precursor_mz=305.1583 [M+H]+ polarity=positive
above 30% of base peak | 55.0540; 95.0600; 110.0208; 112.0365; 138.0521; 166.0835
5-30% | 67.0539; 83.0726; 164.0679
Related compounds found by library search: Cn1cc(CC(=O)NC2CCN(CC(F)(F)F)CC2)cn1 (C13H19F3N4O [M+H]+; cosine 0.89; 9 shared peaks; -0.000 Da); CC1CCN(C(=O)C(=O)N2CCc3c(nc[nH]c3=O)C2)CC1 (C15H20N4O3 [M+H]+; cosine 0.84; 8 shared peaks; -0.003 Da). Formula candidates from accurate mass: C13H19F3N4O (-0.2 ppm), C10H20F4N4O2 (-4.0 ppm), C10H20N6O5 (+5.0 ppm); 12 CHNOPSFCl formulas within 5 ppm. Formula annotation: C13H19F3N4O. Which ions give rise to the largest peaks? 166.0835 C7H11F3N+; 138.0521 C5H7F3N+; 110.0208 C3H3F3N+; 95.0600 C5H7N2+; 55.0540 C4H7+. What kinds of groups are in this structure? amide, tertiary amine, piperidine, pyrazole, trifluoromethyl. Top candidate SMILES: CC(C(=O)NC1CCN(CC(F)(F)F)CC1)n1cccn1. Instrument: Orbitrap ID-X. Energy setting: NCE 60%.
